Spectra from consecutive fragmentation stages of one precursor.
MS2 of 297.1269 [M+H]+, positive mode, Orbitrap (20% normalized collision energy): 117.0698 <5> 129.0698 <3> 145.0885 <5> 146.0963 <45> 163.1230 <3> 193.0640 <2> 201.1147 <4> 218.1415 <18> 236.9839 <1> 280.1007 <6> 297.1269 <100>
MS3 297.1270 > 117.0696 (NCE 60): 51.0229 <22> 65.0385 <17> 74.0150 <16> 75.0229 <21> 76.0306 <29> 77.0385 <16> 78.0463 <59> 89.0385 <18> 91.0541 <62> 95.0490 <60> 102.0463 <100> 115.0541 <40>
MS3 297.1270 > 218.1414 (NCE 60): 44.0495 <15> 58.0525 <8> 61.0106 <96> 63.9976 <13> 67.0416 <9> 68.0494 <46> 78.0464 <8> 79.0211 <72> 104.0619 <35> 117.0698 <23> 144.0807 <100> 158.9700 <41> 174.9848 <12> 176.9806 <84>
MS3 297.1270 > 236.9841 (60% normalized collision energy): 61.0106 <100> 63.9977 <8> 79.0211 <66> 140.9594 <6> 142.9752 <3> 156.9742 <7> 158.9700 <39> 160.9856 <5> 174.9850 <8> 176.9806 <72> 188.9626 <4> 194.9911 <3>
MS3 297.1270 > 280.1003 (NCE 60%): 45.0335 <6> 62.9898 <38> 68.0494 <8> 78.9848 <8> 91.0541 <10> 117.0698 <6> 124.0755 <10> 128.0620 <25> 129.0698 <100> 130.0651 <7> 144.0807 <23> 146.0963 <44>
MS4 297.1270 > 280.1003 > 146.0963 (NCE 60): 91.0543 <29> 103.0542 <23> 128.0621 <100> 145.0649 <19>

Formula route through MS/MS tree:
C14H21N2O3S+ -(C5H12N2O3S)-> C9H9+
C14H21N2O3S+ -(CH3O2S)-> C13H18N2O+
C14H21N2O3S+ -(H3N)-> C14H18NO3S+ -(C4H6O3S)-> C10H12N+
{"formula": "C14H20N2O3S", "smiles": "CC(C(=O)N1CC(N)C(c2ccccc2)C1)S(C)(=O)=O"}
